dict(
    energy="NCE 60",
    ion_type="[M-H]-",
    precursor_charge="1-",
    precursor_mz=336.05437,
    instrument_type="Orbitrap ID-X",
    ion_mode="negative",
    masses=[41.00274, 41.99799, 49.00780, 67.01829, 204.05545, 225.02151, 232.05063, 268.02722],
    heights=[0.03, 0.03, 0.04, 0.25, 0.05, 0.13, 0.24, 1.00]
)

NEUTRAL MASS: 337.0618
PRECURSOR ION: C18H11ClN3O2-
FORMULA: C18H12ClN3O2
RDBE: 14
SMILES: O=C(Nc1ccc(Cl)c(-c2nc3ccccc3[nH]2)c1)c1ccco1
